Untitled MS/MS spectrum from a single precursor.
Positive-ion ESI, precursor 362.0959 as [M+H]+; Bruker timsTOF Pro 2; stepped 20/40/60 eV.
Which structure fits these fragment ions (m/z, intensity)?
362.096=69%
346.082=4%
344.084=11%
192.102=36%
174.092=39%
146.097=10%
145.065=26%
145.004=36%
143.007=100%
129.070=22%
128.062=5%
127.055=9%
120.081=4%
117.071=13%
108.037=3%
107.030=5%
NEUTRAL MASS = 361.0881
PRECURSOR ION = C19H18ClFNO3+
FRAGMENTS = 344.084 C19H16ClFNO2+, 192.102 C11H14NO2+, 146.097 C10H12N+, 143.007 C7H5ClF+, 129.070 C10H9+
NEUTRAL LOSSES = H2O (water) to 344.084
FORMULA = C19H17ClFNO3
RDBE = 11
GROUPS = carboxylic acid, amide, benzene ring, pyrrolidine, aryl fluoride, aryl chloride
SMILES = C(C(=O)N1CC(C(=O)O)C(c2ccccc2)C1)c1c(F)cccc1Cl
NAME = rac-(3R,4R)-1-[2-(2-chloro-6-fluorophenyl)acetyl]-4-phenylpyrrolidine-3-carboxylic acid
